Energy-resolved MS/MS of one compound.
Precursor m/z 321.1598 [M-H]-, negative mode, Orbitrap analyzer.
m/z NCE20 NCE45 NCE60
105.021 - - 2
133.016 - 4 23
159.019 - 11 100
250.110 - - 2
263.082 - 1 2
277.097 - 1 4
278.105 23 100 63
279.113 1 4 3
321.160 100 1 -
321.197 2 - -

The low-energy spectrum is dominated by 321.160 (C20H21N2O2-), the high-energy spectrum by 159.019 (C8H3N2O2-).
FRAGMENTS: 278.105 C17H14N2O2-, 159.019 C8H3N2O2-
FORMULA: C20H22N2O2
SMILES: CC(C)c1ccc(-c2nc(=O)n(C(C)C)c3ccc(O)cc23)cc1
